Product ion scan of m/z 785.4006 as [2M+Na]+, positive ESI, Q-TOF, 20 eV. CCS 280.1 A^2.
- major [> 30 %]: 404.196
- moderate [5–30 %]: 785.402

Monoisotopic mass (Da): 381.2052. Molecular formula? C22H27N3O3.
